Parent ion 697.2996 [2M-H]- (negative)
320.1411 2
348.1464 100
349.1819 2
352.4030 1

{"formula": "C19H19N5O2", "fragments": "348.1464 C19H18N5O2-", "smiles": "O=C(c1ccc2[nH]nnc2n1)N1CC(c2ccccc2)C2COCCC21", "instrument": "Bruker timsTOF Pro 2", "collision_energy": "20 eV", "ccs": "251.6"}
